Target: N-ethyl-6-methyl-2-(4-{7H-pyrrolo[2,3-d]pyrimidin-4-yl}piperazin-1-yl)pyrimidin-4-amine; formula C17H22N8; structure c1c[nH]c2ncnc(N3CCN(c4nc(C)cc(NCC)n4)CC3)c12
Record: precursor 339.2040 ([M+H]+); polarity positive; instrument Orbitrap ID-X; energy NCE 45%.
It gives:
161.082 100
179.129 55
187.098 14
205.145 11
339.204 3
